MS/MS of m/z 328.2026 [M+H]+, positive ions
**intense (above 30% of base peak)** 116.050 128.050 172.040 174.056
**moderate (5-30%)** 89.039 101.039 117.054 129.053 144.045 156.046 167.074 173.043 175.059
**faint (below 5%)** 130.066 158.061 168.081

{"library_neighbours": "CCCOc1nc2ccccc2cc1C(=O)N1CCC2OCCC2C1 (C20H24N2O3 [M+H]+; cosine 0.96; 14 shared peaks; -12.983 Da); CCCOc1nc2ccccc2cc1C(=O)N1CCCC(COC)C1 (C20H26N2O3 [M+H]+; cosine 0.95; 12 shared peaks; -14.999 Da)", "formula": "C19H25N3O2", "smiles": "CCCOc1nc2ccccc2cc1C(=O)N1CCC(CNC)C1", "instrument": "Bruker timsTOF Pro 2", "collision_energy": "60 eV", "ccs": "179.1"}
